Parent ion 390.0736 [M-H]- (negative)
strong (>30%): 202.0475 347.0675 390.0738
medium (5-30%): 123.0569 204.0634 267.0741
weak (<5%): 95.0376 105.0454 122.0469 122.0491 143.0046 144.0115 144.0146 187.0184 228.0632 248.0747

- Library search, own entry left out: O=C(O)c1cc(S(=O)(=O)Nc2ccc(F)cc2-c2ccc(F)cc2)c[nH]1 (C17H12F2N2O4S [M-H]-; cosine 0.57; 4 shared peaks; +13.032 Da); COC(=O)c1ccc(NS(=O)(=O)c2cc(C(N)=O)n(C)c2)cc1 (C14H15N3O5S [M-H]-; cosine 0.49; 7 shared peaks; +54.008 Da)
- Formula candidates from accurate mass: C11H15F2N9OS2 (-0.1 ppm), C12H21Cl2F2N5OS (-0.8 ppm), C18H15F2N3O3S (+1.7 ppm), C12H16Cl2FN9O (-7.7 ppm), C8H18F5N5O3S2 (+9.6 ppm); 169 CHNOPSFCl formulas within 10 ppm
- Elemental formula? C18H15F2N3O3S
- Assign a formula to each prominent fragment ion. 347.0675 C17H13F2N2O2S-; 204.0634 C12H8F2N-; 202.0475 C12H6F2N-; 187.0184 C6H7N2O3S-; 123.0569 C6H7N2O-
- Observed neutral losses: CHNO (isocyanic acid) to 347.0675
- Detected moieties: amide; aniline nitrogen; sulfonamide; benzene ring; aryl fluoride
- Structure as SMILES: Cn1cc(S(=O)(=O)Nc2ccc(F)cc2-c2ccc(F)cc2)cc1C(N)=O
- MS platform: Bruker timsTOF Pro 2
- Which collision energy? 40 eV
- CCS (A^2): 183.4
